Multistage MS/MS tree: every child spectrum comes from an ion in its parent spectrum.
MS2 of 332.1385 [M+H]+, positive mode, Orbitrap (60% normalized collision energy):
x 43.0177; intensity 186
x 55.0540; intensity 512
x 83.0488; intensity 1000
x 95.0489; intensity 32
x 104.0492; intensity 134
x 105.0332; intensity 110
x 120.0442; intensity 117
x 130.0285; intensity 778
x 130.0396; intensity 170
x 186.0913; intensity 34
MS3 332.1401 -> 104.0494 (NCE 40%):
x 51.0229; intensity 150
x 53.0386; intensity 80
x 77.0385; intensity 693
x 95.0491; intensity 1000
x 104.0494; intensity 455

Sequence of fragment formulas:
C20H18N3O2+ -(C13H12N2O2)-> C7H6N+
Chemical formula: C20H17N3O2
Any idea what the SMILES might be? Cc1oc(-c2ccccc2)nc1CCNC(=O)c1cccc(C#N)c1
